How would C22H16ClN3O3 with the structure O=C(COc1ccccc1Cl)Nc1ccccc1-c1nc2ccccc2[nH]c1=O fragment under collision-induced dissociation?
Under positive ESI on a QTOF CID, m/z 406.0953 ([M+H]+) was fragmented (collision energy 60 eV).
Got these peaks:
```
1) (77.039,36%)
2) (106.065,16%)
3) (111.000,88%)
4) (113.016,18%)
5) (116.050,16%)
6) (117.058,49%)
7) (119.061,15%)
8) (129.045,20%)
9) (195.092,18%)
10) (205.077,44%)
11) (206.084,39%)
12) (207.083,23%)
13) (209.096,18%)
14) (220.088,29%)
15) (221.095,32%)
16) (222.103,100%)
17) (232.088,59%)
18) (250.098,42%)
19) (260.082,32%)
```
CCS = 190.8
